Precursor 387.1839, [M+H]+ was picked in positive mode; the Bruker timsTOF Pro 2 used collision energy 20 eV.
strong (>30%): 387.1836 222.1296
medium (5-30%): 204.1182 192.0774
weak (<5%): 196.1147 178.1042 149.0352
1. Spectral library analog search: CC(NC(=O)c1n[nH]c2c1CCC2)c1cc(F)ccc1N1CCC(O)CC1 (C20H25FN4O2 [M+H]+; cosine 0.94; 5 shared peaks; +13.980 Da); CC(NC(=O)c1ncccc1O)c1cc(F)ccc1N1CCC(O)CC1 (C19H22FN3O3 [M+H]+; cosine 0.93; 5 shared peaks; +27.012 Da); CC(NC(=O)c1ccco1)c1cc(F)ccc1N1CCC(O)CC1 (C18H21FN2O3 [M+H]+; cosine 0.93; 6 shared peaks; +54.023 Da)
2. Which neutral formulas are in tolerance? C19H28ClFN2O3 (-1.6 ppm), C20H23FN4O3 (+3.1 ppm), C8H23F5N10S (+4.7 ppm), C15H26N6O4S (+7.8 ppm), C10H27ClN10O2S (+10.0 ppm); 90 CHNOPSFCl formulas within 10 ppm
3. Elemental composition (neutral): C20H23FN4O3
4. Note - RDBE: 11
5. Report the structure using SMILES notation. CC(NC(=O)c1ccc(C(N)=O)cn1)c1cc(F)ccc1N1CCC(O)CC1
